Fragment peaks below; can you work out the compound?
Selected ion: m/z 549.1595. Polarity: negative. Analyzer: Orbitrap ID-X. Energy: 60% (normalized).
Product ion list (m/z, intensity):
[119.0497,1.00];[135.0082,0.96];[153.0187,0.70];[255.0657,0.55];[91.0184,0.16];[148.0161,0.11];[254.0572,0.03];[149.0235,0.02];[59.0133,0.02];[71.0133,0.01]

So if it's [M-H]-, the molecule itself is 549.1595 + 1.0073 = 550.1668 Da.
How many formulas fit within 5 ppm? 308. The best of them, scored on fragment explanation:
C15H32ClN8O10P 0.0 ppm, 100%
C23H30N6O6S2 -0.1 ppm, 100%
C25H33F3O6S2 -0.5 ppm, 100%
C19H27FN6O12 -0.6 ppm, 100%
C26H30O13 -3.4 ppm, 100%
Result: C26H30O13 (-3.4 ppm, RDBE 12). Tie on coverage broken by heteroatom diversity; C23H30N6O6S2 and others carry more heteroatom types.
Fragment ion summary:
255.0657 C15H11O4-, loss of C11H18O9
254.0572 C15H10O4-, loss of C11H19O9
153.0187 C7H5O4-, loss of C19H24O9
135.0082 C7H3O3-, loss of C19H26O10
119.0497 C8H7O-, loss of C18H22O12
91.0184 C6H3O-, loss of C20H26O12
Observed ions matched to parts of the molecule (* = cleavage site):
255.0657 *Oc1ccc(C=CC(=O)c2ccc(O)cc2O)cc1
254.0572 *Oc1ccc(C=CC(=O)c2ccc(O)cc2O)cc1
135.0082 *C(=O)c1ccc(O)cc1O
119.0497 *C=Cc1ccc(O*)cc1
Identity: Isoliquiritin apioside, C26H30O13, structure O=C(C=Cc1ccc(OC2OC(CO)C(O)C(O)C2OC2OCC(O)(CO)C2O)cc1)c1ccc(O)cc1O.
Classification: Flavonoids
